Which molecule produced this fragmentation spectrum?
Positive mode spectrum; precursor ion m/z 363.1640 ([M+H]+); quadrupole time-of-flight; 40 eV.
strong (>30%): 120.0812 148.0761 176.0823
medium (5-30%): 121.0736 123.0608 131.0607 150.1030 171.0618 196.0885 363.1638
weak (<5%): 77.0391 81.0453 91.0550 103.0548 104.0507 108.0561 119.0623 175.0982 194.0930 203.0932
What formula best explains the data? C18H20F2N4O2
Propose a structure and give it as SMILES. Cc1ccc(OC(F)F)c(CNC(=O)c2ccc(N3CCCC3)nn2)c1
